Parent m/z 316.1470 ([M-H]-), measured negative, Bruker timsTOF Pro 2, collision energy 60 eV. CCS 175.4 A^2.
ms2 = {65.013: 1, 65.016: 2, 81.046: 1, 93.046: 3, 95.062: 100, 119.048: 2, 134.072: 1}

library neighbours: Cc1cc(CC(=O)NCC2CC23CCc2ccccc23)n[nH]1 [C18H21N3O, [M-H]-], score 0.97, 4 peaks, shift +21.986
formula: C17H20FN3O2
smiles: Cc1cc(CC(=O)NCC2CCOC2c2ccc(F)cc2)n[nH]1
